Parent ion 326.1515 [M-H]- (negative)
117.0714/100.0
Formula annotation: C18H21N3O3
Q: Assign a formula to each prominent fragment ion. 117.0714 C9H9-
Connectivity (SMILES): Cc1nn(C)c(C)c1C(=O)N1CC(C(=O)O)C(c2ccccc2)C1
Which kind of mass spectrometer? Bruker timsTOF Pro 2
CE: 40 eV
Collision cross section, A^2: 192.8
